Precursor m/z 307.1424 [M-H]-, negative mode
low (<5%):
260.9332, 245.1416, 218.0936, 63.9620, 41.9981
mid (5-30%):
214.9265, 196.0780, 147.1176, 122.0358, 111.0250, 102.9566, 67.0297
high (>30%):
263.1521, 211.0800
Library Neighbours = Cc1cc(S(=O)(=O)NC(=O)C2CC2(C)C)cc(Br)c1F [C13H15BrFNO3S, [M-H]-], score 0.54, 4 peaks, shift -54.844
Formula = C14H20N4O4
Instrument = Orbitrap ID-X
Collision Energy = NCE 30
